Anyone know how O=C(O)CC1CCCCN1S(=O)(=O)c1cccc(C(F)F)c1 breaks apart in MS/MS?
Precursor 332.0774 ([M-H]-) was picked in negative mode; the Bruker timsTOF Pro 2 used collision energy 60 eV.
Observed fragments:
{"peak_list": [[63.9630, 16.4, "O2S-"], [64.9708, 11.8, "HO2S-"], [102.0354, 27.0], [103.0184, 6.8], [103.0210, 2.2], [107.0282, 4.9], [107.0309, 22.0], [108.0389, 37.7], [125.0408, 9.0], [127.0367, 100.0, "C7H5F2-"], [142.0468, 9.0], [162.0585, 2.7, "C6H12NO2S-"], [172.0008, 26.2], [190.9984, 35.0, "C7H5F2O2S-"], [206.0083, 5.1]]}
Ion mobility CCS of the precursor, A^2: 167.2
